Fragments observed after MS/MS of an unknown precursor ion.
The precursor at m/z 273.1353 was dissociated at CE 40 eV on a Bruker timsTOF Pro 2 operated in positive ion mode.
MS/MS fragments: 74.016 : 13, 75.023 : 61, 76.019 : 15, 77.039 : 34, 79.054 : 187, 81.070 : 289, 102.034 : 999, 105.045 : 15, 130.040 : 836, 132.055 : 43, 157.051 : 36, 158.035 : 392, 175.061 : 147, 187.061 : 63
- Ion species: [M+H]+
- Exact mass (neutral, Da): 272.1273
- Which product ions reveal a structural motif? 77.039 = phenyl
- Molecular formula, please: C14H16N4O2
- Functional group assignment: amide; alcohol; benzene ring
- Which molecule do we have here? N-{[(1R,2S)-2-hydroxycyclopentyl]methyl}-1,2,4-benzotriazine-3-carboxamide
- Predicted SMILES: O=C(NCC1CCCC1O)c1nnc2ccccc2n1
